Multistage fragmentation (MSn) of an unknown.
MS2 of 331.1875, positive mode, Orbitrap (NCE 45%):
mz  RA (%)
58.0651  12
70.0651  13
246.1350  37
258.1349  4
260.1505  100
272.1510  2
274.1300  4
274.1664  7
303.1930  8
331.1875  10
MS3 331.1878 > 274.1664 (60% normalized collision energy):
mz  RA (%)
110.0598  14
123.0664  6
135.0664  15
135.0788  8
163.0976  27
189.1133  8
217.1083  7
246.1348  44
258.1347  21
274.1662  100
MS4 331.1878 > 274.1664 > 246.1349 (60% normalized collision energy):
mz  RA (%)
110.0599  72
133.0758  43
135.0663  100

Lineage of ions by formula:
C16H23N6O2+ -(C2H3NO)-> C14H20N5O+ -(C2H4)-> C12H16N5O+
{"adduct": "[M+H]+", "formula": "C16H22N6O2", "smiles": "CN1CCN(c2cc(N3CCC4(CNC(=O)C4)C3)ncn2)CC1=O"}
